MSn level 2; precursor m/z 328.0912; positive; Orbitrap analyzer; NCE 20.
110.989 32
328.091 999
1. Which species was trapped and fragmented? [M+H]+
2. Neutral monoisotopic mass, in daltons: 327.0842
3. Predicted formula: C17H14FN3OS
4. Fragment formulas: 110.989 C5H3OS+
5. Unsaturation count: 12
6. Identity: 2-(2-FLUOROPHENYL)-8-(THIOPHENE-3-CARBONYL)-5H,6H,7H,8H-IMIDAZO[1,2-A]PYRIMIDINE
7. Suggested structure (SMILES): O=C(c1ccsc1)N1CCCn2cc(-c3ccccc3F)nc21
